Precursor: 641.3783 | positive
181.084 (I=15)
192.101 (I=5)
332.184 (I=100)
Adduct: [2M+Na]+
Formula: C17H27NO4
Precursor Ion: C34H54N2NaO8+
Groups: carboxylic acid, amide, pyrrolidine
Smiles: CC1CCC(CCC(=O)N2C(C(=O)O)CC3CCCCC32)O1
Name: 1-[3-(5-methyloxolan-2-yl)propanoyl]-octahydro-1H-indole-2-carboxylic acid
Instrument: Bruker timsTOF Pro 2
Collision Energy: 60 eV
Ccs: 249.1
